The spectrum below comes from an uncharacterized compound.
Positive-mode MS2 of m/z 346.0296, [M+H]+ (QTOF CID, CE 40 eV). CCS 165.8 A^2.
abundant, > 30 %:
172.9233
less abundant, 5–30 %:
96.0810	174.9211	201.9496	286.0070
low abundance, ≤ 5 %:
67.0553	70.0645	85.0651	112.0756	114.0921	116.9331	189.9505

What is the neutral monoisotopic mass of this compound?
345.0212
Elemental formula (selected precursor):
C13H17BrNO5+
Which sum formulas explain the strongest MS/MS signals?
286.0070 C11H13BrNO3+, 201.9496 C6H5BrNO2+, 189.9505 C5H5BrNO2+, 172.9233 C5H2BrO2+, 116.9331 C3H2Br+, 96.0810 C6H10N+, 85.0651 C5H9O+
Suggest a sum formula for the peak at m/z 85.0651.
C5H9O+
So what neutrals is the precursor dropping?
C2H4O2 (acetic acid) to 286.0070
Assigned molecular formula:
C13H16BrNO5
How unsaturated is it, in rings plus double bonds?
6
Contained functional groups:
carboxylic acid; amide; furan; aryl bromide
What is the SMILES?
O=C(O)CCN(CC1CCCO1)C(=O)c1ccc(Br)o1
